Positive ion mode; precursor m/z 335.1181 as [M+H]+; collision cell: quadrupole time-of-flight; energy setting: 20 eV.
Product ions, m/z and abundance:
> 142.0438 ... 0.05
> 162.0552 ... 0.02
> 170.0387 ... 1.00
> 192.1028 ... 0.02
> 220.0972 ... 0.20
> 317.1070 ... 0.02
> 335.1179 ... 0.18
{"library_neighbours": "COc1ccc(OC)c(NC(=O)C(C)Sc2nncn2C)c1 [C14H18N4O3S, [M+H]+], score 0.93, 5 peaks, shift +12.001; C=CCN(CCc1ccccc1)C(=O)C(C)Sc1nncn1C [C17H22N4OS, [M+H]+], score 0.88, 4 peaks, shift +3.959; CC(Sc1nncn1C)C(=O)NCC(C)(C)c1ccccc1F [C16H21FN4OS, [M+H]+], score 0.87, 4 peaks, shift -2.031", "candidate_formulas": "C23H14N2O (+0.6 ppm), C15H18N4O3S (+2.6 ppm), C14H21Cl2FN4 (-5.7 ppm), C10H22ClF2N4O2P (-8.6 ppm); 79 CHNOPSFCl formulas within 10 ppm", "formula": "C15H18N4O3S", "fragments": "220.0972 C12H14NO3+, 170.0387 C6H8N3OS+, 142.0438 C5H8N3S+", "smiles": "CC(Sc1nncn1C)C(=O)Nc1ccc2c(c1)OCCCO2"}
